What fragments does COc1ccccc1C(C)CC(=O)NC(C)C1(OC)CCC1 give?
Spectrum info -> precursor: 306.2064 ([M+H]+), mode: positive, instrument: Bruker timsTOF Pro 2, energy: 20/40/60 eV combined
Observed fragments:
strong (>30%): 98.0967 [C6H12N+] 105.0702 [C8H9+] 135.0810 [C9H11O+] 274.1811 [C17H24NO2+]
medium (5-30%): 70.0651 [C4H8N+] 77.0386 [C6H5+] 79.0542 [C6H7+] 81.0699 [C6H9+] 103.0545 [C8H7+] 306.2066 [C18H28NO3+]
weak (<5%): 91.0542 [C7H7+] 113.0963 [C7H13O+] 120.0574 [C8H8O+] 121.0645 [C8H9O+] 130.1232 [C7H16NO+]
Collision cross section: 170.0
